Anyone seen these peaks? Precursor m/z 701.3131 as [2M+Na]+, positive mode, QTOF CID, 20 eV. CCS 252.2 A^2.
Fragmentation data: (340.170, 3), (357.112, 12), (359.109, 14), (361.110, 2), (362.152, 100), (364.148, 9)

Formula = C16H25N3O3S
